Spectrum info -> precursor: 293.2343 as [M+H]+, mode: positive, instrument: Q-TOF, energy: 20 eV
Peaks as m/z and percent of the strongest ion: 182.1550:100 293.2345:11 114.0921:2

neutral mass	292.2263
precursor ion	C16H29N4O+
fragments	182.1550 C11H20NO+
formula	C16H28N4O
groups	tertiary amine
smiles	CCc1nnc(CN(CC2CCCO2)C2CCCC2)n1C
